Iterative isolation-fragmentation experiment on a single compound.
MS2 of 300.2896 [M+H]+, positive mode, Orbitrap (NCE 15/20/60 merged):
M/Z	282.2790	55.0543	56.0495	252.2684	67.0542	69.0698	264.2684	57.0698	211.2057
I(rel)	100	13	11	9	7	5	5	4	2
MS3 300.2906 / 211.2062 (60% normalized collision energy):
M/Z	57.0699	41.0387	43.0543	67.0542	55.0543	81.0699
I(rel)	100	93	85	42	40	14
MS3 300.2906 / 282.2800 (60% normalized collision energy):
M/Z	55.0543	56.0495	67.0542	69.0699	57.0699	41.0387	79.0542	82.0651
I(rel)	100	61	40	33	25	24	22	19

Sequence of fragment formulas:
C18H38NO2+, minus C4H11NO gives C14H27O+
C18H38NO2+, minus H2O gives C18H36NO+
Formula	C18H37NO2
Np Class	Fatty acids; Sphingolipids
Smiles	C(CCCCCC=CC(O)C(N)CO)CCCCCCC
Name	sphingosine
Reported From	Homo sapiens
